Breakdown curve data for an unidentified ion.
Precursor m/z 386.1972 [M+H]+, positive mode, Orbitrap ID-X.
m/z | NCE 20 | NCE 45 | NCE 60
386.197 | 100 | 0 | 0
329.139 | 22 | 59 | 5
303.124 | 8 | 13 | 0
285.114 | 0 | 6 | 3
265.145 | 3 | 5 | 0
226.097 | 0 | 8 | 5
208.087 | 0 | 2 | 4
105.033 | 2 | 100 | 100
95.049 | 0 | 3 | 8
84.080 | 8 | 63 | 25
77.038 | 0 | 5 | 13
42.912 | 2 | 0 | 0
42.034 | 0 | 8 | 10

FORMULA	C23H23N5O
SMILES	Cc1ccc2nc(N3CCN(C)CC3)c(-c3noc(-c4ccccc4)n3)cc2c1
NAME	6-methyl-2-(4-methylpiperazin-1-yl)-3-(5-phenyl-1,2,4-oxadiazol-3-yl)quinoline
